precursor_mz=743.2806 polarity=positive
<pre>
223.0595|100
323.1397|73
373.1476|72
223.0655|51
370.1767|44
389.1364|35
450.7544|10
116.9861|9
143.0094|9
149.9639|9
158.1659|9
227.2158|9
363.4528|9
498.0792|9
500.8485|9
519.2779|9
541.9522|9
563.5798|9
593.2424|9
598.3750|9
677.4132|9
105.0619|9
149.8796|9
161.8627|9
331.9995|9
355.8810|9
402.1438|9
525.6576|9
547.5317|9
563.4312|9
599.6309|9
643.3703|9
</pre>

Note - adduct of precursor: [2M+H]+. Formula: C20H21NO6. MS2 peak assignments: 223.0595 C11H11O5+. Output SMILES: CCOc1cc(C(=O)NC2COc3ccccc3C2)ccc1OCC(=O)O. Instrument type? Bruker timsTOF Pro 2. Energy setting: 60 eV. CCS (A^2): 271.1.
